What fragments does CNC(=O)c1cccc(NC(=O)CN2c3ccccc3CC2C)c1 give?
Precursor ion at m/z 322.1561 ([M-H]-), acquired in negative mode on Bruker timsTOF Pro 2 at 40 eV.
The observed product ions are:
322.1561	6
189.0666	13
175.0506	14
172.0776	4
149.0722	100
142.0663	2
118.0298	22
92.0513	25
CCS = 185.8
